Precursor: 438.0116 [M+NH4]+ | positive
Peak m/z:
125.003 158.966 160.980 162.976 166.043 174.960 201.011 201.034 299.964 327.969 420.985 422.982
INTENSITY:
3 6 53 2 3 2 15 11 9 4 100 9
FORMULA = C15H14Cl2N2O4S2
NEUTRAL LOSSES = H3N (ammonia from the adduct) to 420.985
SMILES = O=S(=O)(NC1CC1)c1cccc(S(=O)(=O)Nc2cc(Cl)ccc2Cl)c1
INSTRUMENT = Bruker timsTOF Pro 2
COLLISION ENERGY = stepped 20/40/60 eV
CCS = 265.8
